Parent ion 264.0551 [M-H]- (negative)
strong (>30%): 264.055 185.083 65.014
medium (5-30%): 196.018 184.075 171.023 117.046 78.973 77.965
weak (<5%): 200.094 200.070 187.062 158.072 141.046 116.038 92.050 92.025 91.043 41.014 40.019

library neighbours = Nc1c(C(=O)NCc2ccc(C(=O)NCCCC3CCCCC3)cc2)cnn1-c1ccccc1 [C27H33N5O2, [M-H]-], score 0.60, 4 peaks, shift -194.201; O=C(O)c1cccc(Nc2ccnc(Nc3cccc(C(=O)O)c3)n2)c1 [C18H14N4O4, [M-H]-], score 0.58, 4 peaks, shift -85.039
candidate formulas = C10H11N5O2S (-3.7 ppm), C8H5F2N9 (-4.6 ppm), C11H17Cl2NO2 (-4.7 ppm); 14 CHNOPSFCl formulas within 5 ppm
formula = C10H11N5O2S
class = Benzenoids > Benzene and substituted derivatives > Benzenesulfonamides
smiles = Nc1cc(Nc2ccc(S(N)(=O)=O)cc2)ncn1
name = 4-[(6-AMINO-4-PYRIMIDINYL)AMINO]BENZENESULFONAMIDE
instrument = Orbitrap ID-X, MSn scans merged into one pseudo-MS2
collision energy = merged NCE 20/40/45/60
